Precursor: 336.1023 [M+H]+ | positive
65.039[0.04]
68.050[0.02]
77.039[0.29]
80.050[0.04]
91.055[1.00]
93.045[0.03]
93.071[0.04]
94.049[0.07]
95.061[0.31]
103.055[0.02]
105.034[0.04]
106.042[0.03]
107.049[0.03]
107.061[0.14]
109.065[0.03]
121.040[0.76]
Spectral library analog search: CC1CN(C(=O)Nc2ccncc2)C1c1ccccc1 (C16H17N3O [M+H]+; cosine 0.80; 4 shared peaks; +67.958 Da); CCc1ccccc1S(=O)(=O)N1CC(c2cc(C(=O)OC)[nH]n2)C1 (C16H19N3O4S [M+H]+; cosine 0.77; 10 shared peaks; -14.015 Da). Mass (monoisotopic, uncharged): 335.0940. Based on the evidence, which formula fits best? C15H17N3O4S. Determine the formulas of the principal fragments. 121.040 C6H5N2O+, 107.061 C6H7N2+, 105.034 C7H5O+, 95.061 C5H7N2+, 93.071 C7H9+, 91.055 C7H7+, 80.050 C5H6N+, 77.039 C6H5+. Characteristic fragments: 77.039 = phenyl. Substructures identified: amide; methoxy; sulfonamide; benzene ring; pyridine. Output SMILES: COc1ccc(C)cc1S(=O)(=O)NCC(=O)Nc1cccnc1. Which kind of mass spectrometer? Bruker timsTOF Pro 2. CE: 60 eV. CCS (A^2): 184.3.
